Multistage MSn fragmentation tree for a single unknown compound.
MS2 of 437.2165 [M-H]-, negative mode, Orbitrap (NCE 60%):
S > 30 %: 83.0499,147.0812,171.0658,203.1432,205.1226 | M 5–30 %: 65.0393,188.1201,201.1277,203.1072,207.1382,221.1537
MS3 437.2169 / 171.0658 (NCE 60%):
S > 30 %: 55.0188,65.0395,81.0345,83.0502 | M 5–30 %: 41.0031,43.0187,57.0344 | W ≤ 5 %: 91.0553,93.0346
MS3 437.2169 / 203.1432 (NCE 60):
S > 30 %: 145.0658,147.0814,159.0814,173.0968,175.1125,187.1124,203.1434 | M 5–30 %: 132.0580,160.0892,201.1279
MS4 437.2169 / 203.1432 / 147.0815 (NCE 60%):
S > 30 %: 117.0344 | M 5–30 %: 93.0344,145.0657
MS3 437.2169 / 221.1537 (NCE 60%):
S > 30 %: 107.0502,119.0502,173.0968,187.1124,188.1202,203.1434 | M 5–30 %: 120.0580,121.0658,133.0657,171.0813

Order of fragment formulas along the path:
C23H33O8-, minus C15H22O4 gives C8H11O4-
C23H33O8-, minus C9H14O7 gives C14H19O-, minus C4H8 gives C10H11O-
C23H33O8-, minus C9H12O6 gives C14H21O2-
What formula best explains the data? C23H34O8. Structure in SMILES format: O=C(C=CC=CC(O)C(C)O)OC1C=C(C(=O)O)C(O)(CO)C2(C)CCCC(C)(C)C12.
